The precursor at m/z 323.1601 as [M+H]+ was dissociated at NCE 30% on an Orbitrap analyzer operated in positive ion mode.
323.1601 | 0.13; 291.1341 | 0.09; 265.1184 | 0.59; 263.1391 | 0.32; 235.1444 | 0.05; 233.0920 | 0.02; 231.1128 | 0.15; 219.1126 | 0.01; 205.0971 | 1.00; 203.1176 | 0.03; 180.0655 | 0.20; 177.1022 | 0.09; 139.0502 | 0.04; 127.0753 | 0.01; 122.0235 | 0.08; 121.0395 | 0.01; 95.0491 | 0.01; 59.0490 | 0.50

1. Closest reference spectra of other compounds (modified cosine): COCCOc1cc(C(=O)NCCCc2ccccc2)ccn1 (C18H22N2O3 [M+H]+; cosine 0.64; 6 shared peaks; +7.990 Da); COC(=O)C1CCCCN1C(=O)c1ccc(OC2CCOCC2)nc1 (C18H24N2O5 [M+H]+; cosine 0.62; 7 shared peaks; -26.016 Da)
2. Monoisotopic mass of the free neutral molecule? 322.1529
3. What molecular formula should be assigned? C16H22N2O5
4. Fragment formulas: 265.1184 C13H17N2O4+, 263.1391 C14H19N2O3+, 205.0971 C11H13N2O2+, 180.0655 C9H10NO3+, 59.0490 C3H7O+
5. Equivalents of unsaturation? 7
6. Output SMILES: COCCOc1cc(C(=O)NC2(C(=O)OC)CCCC2)ccn1
